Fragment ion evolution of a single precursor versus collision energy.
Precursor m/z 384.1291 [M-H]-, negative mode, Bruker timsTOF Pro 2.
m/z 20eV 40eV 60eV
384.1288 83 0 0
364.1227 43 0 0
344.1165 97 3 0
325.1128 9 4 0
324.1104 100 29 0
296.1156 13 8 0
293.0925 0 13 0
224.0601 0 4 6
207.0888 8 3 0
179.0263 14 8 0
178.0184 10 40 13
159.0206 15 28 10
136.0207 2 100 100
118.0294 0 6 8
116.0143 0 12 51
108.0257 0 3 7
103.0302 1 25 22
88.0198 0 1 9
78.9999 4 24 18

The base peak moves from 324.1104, C16H14N5O3-, at the lowest energy to 136.0207, C7H3FNO-, at the highest.
- Which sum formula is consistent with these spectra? C16H18F3N5O3
- Deduced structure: COCc1nc2n(n1)CC(NC(=O)c1cccnc1OCC(F)(F)F)CC2
